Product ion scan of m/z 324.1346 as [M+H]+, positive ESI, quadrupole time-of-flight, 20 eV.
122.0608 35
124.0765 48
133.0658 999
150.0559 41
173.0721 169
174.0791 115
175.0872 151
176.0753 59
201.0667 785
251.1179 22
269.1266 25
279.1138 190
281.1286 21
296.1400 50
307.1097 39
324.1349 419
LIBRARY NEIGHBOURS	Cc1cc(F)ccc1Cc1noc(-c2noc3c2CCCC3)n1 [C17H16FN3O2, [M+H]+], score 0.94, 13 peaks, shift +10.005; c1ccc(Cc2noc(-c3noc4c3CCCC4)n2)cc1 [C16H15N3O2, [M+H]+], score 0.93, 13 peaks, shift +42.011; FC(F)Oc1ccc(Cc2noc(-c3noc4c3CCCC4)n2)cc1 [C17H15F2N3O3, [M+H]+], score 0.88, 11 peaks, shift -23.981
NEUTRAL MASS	323.1270
FORMULA	C18H17N3O3
SMILES	C1CCc2onc(-c3nc(Cc4ccc5c(c4)CCO5)no3)c2C1
